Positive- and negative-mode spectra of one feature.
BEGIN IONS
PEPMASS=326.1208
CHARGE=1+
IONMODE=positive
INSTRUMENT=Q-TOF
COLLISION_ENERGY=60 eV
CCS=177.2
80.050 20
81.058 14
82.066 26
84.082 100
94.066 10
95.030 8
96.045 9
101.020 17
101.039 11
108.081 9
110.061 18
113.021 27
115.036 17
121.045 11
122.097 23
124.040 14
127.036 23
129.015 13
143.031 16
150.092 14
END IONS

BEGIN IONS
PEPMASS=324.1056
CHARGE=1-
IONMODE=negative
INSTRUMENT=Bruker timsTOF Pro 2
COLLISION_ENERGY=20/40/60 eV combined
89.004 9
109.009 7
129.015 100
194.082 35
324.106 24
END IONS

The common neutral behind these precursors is 325.1135 from 326.1208 as [M+H]+; 325.1129 from 324.1056 as [M-H]-.
Q: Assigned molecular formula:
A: C16H17F2NO4
Q: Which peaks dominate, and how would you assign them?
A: from the [M-H]- precursor, 194.082 C10H12NO3-, 129.015 C6H3F2O-, 109.009 C6H2FO-, 89.004 C6HO-
Q: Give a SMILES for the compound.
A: C1(C(=O)N2CCC(Oc3ccc(F)cc3F)CC2)CC1C(=O)O
Q: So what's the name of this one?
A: 2-[4-(2,4-difluorophenoxy)piperidine-1-carbonyl]cyclopropane-1-carboxylic acid
